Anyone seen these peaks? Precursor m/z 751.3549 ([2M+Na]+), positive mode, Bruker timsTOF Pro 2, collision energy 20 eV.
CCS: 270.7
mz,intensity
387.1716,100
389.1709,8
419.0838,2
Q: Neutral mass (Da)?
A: 364.1821
Q: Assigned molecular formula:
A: C19H28N2O3S
Q: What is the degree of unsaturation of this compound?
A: 7
